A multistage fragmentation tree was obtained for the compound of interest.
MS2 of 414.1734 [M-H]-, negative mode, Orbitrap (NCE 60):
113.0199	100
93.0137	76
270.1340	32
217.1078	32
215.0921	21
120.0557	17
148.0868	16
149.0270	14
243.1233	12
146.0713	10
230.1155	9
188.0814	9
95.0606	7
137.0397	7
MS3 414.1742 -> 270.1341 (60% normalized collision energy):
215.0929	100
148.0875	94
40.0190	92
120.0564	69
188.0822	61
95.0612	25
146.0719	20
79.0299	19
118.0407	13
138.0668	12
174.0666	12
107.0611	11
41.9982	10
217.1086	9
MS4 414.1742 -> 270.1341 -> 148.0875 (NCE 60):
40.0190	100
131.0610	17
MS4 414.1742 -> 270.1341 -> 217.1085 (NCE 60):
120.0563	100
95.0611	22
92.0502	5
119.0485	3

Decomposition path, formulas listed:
C21H22F2N5O2- -(C7H6F2O)-> C14H16N5O- -(C6H6N2O)-> C8H10N3-
C21H22F2N5O2- -(C7H6F2O)-> C14H16N5O- -(C3H3N)-> C11H13N4O-
Question: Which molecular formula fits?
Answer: C21H23F2N5O2
Question: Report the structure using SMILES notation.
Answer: Cc1nn(-c2nc(=O)c(C)c(C)[nH]2)c(C)c1CCC(=O)NCc1c(F)cccc1F
